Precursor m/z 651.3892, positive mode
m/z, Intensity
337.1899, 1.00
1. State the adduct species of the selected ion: [2M+Na]+
2. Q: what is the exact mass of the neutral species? 314.1994
3. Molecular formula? C19H26N2O2
4. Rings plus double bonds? 8
5. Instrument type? Bruker timsTOF Pro 2
6. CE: stepped 20/40/60 eV
7. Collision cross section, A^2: 265.5
